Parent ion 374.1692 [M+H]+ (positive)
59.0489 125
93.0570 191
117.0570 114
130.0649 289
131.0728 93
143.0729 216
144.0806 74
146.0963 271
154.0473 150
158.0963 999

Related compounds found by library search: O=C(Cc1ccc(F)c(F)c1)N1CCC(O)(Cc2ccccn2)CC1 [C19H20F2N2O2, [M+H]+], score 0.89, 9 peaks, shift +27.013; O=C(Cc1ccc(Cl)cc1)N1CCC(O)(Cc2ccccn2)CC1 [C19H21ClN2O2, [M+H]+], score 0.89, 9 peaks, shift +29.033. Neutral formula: C17H22F3N3O3. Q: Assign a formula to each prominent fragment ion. 158.0963 C11H12N+; 146.0963 C10H12N+; 130.0649 C9H8N+. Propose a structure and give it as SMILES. CC(C)(NC(=O)C(F)(F)F)C(=O)N1CCC(O)(Cc2ccccn2)CC1. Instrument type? Orbitrap ID-X. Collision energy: 60% (normalized).
